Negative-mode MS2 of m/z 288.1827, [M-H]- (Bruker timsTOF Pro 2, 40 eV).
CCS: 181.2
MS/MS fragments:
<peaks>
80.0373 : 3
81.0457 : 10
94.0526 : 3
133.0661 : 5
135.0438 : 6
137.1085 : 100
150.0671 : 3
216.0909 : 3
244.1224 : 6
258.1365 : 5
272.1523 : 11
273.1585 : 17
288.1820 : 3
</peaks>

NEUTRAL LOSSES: CH3 (a methyl radical) to 273.1585
FORMULA: C15H23N5O
SMILES: CCCCn1cc(C(=O)Nc2cnn(C)c2CC)c(C)n1
NAME: 1-butyl-N-(5-ethyl-1-methyl-1H-pyrazol-4-yl)-3-methyl-1H-pyrazole-4-carboxamide
